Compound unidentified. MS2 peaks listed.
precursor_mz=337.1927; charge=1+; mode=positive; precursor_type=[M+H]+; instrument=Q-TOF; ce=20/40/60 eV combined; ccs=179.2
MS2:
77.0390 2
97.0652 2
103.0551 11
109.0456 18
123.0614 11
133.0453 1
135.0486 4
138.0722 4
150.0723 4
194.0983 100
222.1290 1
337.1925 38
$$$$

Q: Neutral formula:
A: C18H25FN2O3
Q: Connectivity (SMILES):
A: O=C(NCCC1CCCO1)C(c1cccc(F)c1)N1CCOCC1
